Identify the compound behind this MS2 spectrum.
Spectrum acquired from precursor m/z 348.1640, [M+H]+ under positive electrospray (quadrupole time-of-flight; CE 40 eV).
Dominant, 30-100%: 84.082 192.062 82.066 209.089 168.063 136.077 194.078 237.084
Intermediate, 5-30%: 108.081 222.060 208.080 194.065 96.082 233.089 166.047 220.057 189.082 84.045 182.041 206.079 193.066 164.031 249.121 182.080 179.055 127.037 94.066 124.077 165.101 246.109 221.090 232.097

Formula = C17H19F2N5O
Smiles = C(=O)(c1nnn(C2CCNCC2)c1C)N1CCc2c(F)cc(F)cc21
Name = 4,6-difluoro-1-[5-methyl-1-(piperidin-4-yl)-1H-1,2,3-triazole-4-carbonyl]-2,3-dihydro-1H-indole
